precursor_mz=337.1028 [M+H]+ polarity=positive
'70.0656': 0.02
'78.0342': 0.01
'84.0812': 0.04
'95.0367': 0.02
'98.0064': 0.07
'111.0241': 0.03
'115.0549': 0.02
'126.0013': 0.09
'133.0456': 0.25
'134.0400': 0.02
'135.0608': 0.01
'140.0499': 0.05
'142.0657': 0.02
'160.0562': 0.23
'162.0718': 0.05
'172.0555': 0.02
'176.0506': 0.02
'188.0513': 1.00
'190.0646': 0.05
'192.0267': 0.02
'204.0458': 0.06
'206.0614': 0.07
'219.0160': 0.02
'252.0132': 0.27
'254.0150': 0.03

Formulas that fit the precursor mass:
C15H22ClFO3S (-2.1 ppm), C16H17FN2O3S (+3.4 ppm), C14H14F2N6S (-4.0 ppm); 94 CHNOPSFCl formulas within 10 ppm
Best-fit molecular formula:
C16H17FN2O3S
DBE:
9
Which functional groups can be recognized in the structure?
sulfonamide; benzene ring; pyridine; aryl fluoride
Structure, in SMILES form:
CN(CC1CC1)S(=O)(=O)c1cccnc1Oc1ccc(F)cc1
Instrument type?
Bruker timsTOF Pro 2
Energy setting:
40 eV
Collision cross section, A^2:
176.6
